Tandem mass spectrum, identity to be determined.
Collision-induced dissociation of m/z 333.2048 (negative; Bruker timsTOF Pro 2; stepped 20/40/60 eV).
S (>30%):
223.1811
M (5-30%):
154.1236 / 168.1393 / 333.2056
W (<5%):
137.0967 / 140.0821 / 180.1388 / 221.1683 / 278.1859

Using [M-H]-, the arithmetic 333.2048 + 1.0073 gives 334.2121 Da for M.
Mass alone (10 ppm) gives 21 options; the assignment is C16H26N6O2, error +1.1 ppm, RDBE 7.
Going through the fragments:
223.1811 C13H23N2O-, loss of C3H2N4O
180.1388 C11H18NO-, loss of C5H7N5O
168.1393 C10H18NO-, loss of C6H7N5O
154.1236 C9H16NO-, loss of C7H9N5O
137.0967 C9H13O-, loss of C7H12N6O
Each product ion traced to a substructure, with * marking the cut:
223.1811 *N1CCN(C(=O)CCC2CCCCC2)CC1
154.1236 *N(*)C(=O)CCC1CCCCC1
137.0967 *C(=O)CCC1CCCCC1
Assigned: 3-cyclohexyl-1-{4-[2-(1H-1,2,3,4-tetrazol-1-yl)acetyl]piperazin-1-yl}propan-1-one / C16H26N6O2 / O=C(CCC1CCCCC1)N1CCN(C(=O)Cn2cnnn2)CC1
